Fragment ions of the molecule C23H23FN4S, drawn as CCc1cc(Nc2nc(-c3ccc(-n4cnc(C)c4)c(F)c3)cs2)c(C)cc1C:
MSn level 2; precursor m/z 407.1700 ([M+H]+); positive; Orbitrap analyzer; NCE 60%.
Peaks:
(407.170 40%) <C23H24FN4S+>, (392.147 23%) <C22H21FN4S+>, (359.167 13%), (273.061 25%) <C13H10FN4S+>, (248.066 89%), (233.055 27%), (232.047 9%), (221.055 35%), (215.086 15%), (205.036 11%), (202.078 87%), (201.082 100%), (200.075 10%), (144.081 8%), (134.096 13%) <C9H12N+>, (56.049 11%)
